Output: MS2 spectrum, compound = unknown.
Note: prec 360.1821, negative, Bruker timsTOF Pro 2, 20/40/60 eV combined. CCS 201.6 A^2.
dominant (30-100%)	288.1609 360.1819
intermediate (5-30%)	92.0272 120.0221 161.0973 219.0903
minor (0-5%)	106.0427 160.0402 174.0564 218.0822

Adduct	[M-H]-
Formula	C20H27NO5
Smiles	c1cc(C(=O)N(CCC(=O)O)C2CCOCC2)ccc1OC1CCCC1
